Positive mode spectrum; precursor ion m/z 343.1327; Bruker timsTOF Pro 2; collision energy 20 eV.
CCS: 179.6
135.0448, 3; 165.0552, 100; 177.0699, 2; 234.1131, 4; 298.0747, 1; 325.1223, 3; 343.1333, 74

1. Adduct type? [M+H]+
2. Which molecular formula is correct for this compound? C15H22N2O5S
3. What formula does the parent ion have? C15H23N2O5S+
4. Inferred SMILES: c1cc(OC)c(CN2CCC(S(=O)(=O)NCC)C2)cc1C(=O)O
